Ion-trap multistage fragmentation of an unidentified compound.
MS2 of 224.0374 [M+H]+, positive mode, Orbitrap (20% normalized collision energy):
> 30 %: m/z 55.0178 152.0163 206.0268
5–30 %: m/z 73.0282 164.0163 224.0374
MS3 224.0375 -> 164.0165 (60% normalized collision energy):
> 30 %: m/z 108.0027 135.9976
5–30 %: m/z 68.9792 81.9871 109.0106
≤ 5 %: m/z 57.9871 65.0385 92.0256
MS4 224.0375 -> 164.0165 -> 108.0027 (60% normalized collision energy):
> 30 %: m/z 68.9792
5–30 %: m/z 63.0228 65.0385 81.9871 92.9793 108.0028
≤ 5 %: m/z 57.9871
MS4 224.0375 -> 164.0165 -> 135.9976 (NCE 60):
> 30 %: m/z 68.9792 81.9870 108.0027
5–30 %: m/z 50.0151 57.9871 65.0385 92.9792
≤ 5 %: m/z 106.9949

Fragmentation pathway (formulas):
C10H10NO3S+ -(C2H4O2)-> C8H6NOS+ -(CH2N)-> C7H4OS+
Formula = C10H9NO3S
Smiles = OC(=O)CCn1sc2ccccc2c1=O
